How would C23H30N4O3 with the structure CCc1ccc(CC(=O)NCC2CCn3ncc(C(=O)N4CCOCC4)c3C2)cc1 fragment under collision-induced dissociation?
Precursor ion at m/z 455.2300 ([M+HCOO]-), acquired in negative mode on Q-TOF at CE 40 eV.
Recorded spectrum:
119.087 761
246.126 133
263.152 999
409.225 328
